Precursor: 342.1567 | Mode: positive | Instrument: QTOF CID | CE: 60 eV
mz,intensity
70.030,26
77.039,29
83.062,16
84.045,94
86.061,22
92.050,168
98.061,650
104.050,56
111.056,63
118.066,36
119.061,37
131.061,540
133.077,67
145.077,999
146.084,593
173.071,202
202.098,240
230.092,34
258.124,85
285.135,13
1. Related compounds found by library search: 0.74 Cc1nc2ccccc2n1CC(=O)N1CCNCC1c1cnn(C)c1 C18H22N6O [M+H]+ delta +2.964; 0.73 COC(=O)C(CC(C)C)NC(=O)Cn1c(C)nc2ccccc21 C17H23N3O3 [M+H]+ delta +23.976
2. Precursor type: [M+H]+
3. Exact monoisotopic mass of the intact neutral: 341.1488
4. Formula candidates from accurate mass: C11H25Cl2N7O (-1.0 ppm), C16H27Cl2F2N (+1.6 ppm), C17H19N5O3 (+1.9 ppm), C12H25F2N5S2 (-7.4 ppm), C17H24FNO3S (+9.8 ppm); 44 CHNOPSFCl formulas within 10 ppm
5. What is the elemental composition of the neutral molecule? C17H19N5O3
6. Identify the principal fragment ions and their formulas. 258.124 C14H16N3O2+; 202.098 C11H12N3O+; 173.071 C10H9N2O+; 146.084 C9H10N2+; 145.077 C9H9N2+; 131.061 C8H7N2+; 98.061 C5H8NO+; 84.045 C4H6NO+
7. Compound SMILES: Cc1nnc(C2CN(C(=O)Cn3c(C)nc4ccccc43)CCO2)o1
